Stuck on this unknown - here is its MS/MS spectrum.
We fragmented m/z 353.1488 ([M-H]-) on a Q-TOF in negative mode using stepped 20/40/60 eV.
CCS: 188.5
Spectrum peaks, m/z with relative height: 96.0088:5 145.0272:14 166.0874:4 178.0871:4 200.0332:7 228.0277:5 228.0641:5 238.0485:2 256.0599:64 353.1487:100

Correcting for [M-H]-, the parent compound comes out at 353.1488 + 1.0073 = 354.1561 Da.
Of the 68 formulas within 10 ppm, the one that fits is C18H21F3N2O2 (+1.6 ppm, RDBE 8).
Assigned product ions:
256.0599 C12H9F3NO2-, loss of C6H11N
228.0641 C11H9F3NO-, loss of C7H11NO
200.0332 C9H5F3NO-, loss of C9H15NO
145.0272 C7H4F3-, loss of C11H16N2O2
96.0088 C4H2NO2-, loss of C14H18F3N
Bond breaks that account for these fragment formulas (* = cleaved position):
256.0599 *C(=O)CC(*)C(=O)NCc1ccc(C(F)(F)F)cc1
200.0332 *C(=O)NCc1ccc(C(F)(F)F)cc1
145.0272 *c1ccc(C(F)(F)F)cc1
In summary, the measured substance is c1cc(C(F)(F)F)ccc1CNC(=O)C1CC(=O)N(C2CCCC2)C1, of composition C18H21F3N2O2.
Record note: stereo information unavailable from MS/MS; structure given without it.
